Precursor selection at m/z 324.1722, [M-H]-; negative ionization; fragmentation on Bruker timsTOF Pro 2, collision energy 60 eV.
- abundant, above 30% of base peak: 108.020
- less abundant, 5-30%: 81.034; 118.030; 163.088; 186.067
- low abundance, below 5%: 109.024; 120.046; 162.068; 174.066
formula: C19H23N3O2
groups: amide; methoxy; benzene ring; pyrazole
smiles: COc1ccc(Cn2nccc2NC(=O)C2CC3CCC2C3)cc1
